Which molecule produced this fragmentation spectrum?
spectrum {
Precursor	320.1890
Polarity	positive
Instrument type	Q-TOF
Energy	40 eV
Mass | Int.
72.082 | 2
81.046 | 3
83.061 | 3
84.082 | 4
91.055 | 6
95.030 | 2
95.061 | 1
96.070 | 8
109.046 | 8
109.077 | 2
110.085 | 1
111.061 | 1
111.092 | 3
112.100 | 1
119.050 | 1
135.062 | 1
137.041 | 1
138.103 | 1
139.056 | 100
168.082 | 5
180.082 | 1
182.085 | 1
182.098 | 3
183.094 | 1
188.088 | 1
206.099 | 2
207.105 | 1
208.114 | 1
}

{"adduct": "[M+H]+", "neutral_mass": "319.1808", "precursor_ion": "C16H23FN5O+", "fragments": "168.082 C9H11FNO+; 139.056 C8H8FO+; 109.046 C7H6F+; 84.082 C5H10N+; 83.061 C4H7N2+", "diagnostic_ions": "109.046 = fluorobenzyl", "formula": "C16H22FN5O", "rdbe": "8", "groups": "alcohol, tertiary amine, benzene ring, pyrrolidine, aryl fluoride", "smiles": "CN(C)C1CN(Cc2cc(CO)ccc2F)CC1n1ccnn1"}
